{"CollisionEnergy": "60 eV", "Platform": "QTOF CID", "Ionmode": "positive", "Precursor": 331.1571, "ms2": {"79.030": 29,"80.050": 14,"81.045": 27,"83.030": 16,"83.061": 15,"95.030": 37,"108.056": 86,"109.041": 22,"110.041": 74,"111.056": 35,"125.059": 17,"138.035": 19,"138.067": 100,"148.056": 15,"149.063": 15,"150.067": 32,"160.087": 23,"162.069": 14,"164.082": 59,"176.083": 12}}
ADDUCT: [M+H]+
FORMULA: C17H19FN4O2
SMILES: COc1nccnc1N1CCC(C(=O)Nc2cccc(F)c2)CC1
